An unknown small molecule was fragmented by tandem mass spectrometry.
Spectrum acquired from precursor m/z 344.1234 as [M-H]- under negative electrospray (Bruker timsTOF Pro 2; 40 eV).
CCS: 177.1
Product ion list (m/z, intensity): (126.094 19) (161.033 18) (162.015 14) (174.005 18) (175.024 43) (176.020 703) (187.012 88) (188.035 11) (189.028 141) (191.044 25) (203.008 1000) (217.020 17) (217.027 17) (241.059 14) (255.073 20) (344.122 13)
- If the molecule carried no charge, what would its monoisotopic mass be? 345.1300
- Write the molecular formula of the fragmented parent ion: C15H17F3N3O3-
- Propose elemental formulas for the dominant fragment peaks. 203.008 C7H2F3N2O2-, 189.028 C7H4F3N2O-, 176.020 C6H3F3N2O-
- Suggest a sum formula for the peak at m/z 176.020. C6H3F3N2O-
- Mass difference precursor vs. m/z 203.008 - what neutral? C8H15NO
- Elemental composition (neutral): C15H18F3N3O3
- Sum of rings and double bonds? 7
- Does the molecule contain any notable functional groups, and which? methoxy; urea; pyridine; morpholine; trifluoromethyl
- Annotated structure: O1CCN(C(=O)Nc2cnc(C(F)(F)F)cc2OC)C(C2CC2)C1
